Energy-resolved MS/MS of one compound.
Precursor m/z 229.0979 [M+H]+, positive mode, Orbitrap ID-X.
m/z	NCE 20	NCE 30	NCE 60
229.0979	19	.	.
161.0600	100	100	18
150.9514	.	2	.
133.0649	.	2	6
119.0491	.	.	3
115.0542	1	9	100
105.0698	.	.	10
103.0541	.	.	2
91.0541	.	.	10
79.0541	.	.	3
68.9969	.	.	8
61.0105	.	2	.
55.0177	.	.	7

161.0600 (C10H9O2+) is most intense at low collision energy but is overtaken by 115.0542 (C9H7+) at high collision energy.
Identify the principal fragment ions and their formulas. 161.0600 C10H9O2+, 115.0542 C9H7+, 105.0698 C8H9+, 91.0541 C7H7+. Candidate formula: C13H12N2O2. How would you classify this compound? Cinnamic acids. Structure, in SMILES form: O=C(O)C=Cc1ccc(Cn2ccnc2)cc1. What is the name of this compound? ozagrel.
